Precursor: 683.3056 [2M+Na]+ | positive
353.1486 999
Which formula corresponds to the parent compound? C18H22N2O4
Candidate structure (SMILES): COc1cccc(COCC(=O)NCc2c(C)cc(C)[nH]c2=O)c1
Instrument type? Bruker timsTOF Pro 2
Collision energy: 40 eV
Collision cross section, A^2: 251.1
